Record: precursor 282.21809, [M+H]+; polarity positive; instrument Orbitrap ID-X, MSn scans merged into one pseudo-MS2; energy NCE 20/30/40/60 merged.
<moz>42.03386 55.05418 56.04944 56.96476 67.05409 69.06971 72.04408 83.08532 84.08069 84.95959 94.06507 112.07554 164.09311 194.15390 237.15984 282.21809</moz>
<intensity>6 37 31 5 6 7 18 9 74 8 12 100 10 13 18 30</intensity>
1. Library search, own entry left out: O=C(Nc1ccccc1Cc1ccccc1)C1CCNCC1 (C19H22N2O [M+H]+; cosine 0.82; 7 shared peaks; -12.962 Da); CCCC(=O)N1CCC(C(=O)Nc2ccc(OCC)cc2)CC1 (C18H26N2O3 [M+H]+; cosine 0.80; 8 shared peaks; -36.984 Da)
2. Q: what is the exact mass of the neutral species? 281.2103
3. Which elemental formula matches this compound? C15H27N3O2
4. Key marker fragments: 84.08069 = tetrahydropyridinium (piperidine type)
5. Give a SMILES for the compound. CN(C)C(=O)N1CCC(C(=O)NC2CCCCC2)CC1
